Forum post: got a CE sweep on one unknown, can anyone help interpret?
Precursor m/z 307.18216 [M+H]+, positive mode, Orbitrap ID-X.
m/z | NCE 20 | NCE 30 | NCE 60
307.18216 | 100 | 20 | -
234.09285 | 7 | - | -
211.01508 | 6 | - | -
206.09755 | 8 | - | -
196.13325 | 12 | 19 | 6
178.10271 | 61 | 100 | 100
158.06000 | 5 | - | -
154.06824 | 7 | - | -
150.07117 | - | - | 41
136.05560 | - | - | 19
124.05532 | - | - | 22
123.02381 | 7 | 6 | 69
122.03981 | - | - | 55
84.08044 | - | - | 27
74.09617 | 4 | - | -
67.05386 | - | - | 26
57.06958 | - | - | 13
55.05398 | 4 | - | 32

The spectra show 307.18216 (C17H24FN2O2+) as the strongest signal at low energy, with 178.10271 (C11H13FN+) taking its place at high energy.
{"formula": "C17H23FN2O2", "smiles": "O=C(NC1CCCN(c2ccccc2F)C1)C1CCOCC1"}
